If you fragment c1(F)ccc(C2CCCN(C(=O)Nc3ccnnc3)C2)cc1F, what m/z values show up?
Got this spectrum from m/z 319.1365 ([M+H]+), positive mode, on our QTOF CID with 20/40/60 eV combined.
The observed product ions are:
97.0403:6[C4H5N2O+] 122.0354:100[C5H4N3O+] 127.0357:76[C7H5F2+] 133.0453:8[C9H6F+] 153.0512:17[C9H7F2+] 164.0416:10[C10H6F2+] 179.0670:6[C11H9F2+] 196.0935:6[C11H12F2N+] 198.1092:49[C11H14F2N+] 206.0780:6[C12H10F2N+] 224.0885:31[C12H12F2NO+] 319.1367:36[C16H17F2N4O+]
CCS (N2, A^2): 171.0
